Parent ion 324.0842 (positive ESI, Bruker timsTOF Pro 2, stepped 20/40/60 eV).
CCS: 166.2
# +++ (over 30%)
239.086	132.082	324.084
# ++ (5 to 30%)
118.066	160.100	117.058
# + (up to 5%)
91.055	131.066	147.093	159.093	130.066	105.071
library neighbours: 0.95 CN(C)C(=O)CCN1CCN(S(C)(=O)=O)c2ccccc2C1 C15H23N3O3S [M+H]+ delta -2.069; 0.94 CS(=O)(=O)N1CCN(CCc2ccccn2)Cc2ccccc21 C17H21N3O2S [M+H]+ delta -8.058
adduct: [M+H]+
formula: C14H17N3O2S2
fragments: 239.086 C11H15N2O2S+, 160.100 C10H12N2+, 132.082 C9H10N+, 118.066 C8H8N+, 117.058 C8H7N+
smiles: CS(=O)(=O)N1CCN(Cc2nccs2)Cc2ccccc21
